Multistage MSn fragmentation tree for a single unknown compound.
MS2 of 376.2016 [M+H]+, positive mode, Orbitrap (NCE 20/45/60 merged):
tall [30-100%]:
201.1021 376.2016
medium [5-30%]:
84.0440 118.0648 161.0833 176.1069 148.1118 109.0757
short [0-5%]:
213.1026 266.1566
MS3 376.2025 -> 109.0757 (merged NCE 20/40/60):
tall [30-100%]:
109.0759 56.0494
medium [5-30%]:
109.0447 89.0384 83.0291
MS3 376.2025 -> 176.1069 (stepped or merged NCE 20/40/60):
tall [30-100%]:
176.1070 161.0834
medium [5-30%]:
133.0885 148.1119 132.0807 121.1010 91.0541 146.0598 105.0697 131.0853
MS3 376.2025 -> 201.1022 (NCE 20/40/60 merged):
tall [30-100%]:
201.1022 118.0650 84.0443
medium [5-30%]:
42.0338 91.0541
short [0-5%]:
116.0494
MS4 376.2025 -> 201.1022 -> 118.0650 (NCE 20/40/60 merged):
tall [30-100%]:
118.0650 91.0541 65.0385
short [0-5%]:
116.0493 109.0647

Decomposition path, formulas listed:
C23H26N3O2+ -(C17H17NO2)-> C6H9N2+
C23H26N3O2+ -(C12H12N2O)-> C11H14NO+
C23H26N3O2+ -(C11H13NO)-> C12H13N2O+ -(C4H5NO)-> C8H8N+
Which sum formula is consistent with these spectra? C23H25N3O2
Elucidated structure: Cc1ccc(-c2nc(C)cc(OCC(=O)Nc3c(C)cc(C)cc3C)n2)cc1
